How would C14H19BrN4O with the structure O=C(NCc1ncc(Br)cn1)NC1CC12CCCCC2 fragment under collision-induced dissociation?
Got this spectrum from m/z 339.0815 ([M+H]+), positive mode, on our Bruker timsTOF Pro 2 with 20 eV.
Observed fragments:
- +++ > 30 %: 126.128	187.982	213.962
- ++ 5–30 %: 109.102	339.082
- + ≤ 5 %: 170.956	230.988
